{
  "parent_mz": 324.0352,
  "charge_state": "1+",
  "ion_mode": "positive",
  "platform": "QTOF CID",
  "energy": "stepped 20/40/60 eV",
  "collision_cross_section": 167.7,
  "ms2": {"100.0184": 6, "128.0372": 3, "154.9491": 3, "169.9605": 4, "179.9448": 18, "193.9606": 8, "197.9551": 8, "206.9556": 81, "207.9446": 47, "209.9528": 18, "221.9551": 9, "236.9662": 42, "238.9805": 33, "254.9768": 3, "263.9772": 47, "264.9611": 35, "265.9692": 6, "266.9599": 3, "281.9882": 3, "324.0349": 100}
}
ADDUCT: [M+H]+
FORMULA: C13H14BrN3O2
RDBE: 8
SMILES: CC(C)NC(=O)Cc1nc2cc(Br)ccc2c(=O)[nH]1
